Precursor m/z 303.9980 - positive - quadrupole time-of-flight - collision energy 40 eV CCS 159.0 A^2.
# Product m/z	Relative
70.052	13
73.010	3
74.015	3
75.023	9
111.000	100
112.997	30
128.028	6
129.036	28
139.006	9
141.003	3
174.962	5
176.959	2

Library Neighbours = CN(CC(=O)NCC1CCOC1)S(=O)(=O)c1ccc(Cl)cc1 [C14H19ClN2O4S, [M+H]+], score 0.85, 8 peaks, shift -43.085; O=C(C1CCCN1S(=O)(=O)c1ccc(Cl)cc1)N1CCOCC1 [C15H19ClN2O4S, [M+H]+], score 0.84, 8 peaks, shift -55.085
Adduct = [M+H]+
Candidate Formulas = C10H10ClN3O2S2 (+1.4 ppm), C8H11Cl2NO7 (-1.8 ppm), C8HClF3N7O (+7.9 ppm); 57 CHNOPSFCl formulas within 10 ppm
Formula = C10H10ClN3O2S2
Fragments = 174.962 C4H3N2O2S2+; 128.028 C4H6N3S+; 111.000 C6H4Cl+; 75.023 C6H3+
Smiles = CCc1nnc(NS(=O)(=O)c2ccccc2Cl)s1
